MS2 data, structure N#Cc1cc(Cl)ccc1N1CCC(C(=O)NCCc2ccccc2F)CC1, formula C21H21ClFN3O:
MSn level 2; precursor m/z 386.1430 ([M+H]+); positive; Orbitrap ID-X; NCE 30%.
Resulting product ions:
mz: [123.0601, 140.0259, 140.0867, 219.0683, 229.0527, 247.0631]
I: [5, 2, 6, 20, 2, 100]
ion: ["C8H8F+", "C7H7ClN+", "C8H11FN+", "C12H12ClN2+", "C13H10ClN2+", "C13H12ClN2O+"]
